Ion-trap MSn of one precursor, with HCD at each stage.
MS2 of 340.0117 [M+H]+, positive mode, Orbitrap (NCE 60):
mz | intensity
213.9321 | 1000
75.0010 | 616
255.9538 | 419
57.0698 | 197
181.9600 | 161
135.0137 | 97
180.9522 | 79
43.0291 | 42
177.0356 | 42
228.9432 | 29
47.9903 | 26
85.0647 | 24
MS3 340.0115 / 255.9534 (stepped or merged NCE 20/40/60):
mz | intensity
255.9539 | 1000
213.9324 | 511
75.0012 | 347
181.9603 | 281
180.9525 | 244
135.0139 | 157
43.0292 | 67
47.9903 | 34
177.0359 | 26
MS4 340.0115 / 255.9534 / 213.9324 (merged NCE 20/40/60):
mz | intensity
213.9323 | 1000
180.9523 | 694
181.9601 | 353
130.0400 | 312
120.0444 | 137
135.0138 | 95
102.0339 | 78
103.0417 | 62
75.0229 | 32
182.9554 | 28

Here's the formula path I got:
C13H15BrN3OS+, minus C5H8O gives C8H7BrN3S+, minus CH2N2 gives C7H5BrNS+
FORMULA	C13H14BrN3OS
SMILES	CC(C)CC(=O)Nc1nc(-c2ccc(Br)cc2)ns1
